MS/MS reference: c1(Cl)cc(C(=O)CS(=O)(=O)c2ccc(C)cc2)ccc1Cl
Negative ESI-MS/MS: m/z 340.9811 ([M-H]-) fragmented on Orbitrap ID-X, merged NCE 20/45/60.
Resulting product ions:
# +++ >30%
340.9811,195.0112
# ++ 5-30%
147.0442,107.0496
# + <5%
201.9584,186.9714,131.0493,126.9950
